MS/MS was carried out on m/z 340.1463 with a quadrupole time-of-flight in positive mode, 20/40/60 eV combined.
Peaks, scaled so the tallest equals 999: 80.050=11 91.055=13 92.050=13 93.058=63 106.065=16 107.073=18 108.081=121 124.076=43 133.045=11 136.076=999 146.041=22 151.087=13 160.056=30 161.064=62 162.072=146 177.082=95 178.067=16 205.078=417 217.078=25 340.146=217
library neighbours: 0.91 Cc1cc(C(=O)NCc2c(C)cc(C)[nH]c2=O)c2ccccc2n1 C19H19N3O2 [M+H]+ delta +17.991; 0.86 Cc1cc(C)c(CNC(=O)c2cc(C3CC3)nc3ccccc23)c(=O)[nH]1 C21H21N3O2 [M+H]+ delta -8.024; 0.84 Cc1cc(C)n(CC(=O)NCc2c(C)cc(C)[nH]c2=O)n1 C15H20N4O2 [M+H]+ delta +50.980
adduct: [M+H]+
candidate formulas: C21H22ClNO (+0.1 ppm), C11H20ClF2N7O (+1.3 ppm), C19H18FN3O2 (+2.1 ppm), C12H15F2N9O (+6.7 ppm); 52 CHNOPSFCl formulas within 10 ppm
formula: C19H18FN3O2
precursor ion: C19H19FN3O2+
fragments: 205.078 C11H10FN2O+, 177.082 C10H10FN2+, 162.072 C10H9FN+, 161.064 C10H8FN+, 160.056 C10H7FN+, 108.081 C7H10N+, 93.058 C6H7N+
smiles: Cc1cc(C(=O)NCc2c(C)cc(C)[nH]c2=O)c2ccc(F)cc2n1
